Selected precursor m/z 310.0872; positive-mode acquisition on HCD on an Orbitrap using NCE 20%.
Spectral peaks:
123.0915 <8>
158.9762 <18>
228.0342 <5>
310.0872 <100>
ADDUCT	[M+H]+
NEUTRAL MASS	309.0800
PRECURSOR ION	C15H18Cl2N3+
FRAGMENTS	228.0342 C11H12Cl2N+; 158.9762 C7H5Cl2+; 123.0915 C7H11N2+
FORMULA	C15H17Cl2N3
RDBE	8
GROUPS	tertiary amine, benzene ring, imidazole, aryl chloride
SMILES	c1cc(CN2CC(Cn3ccnc3C)C2)c(Cl)cc1Cl
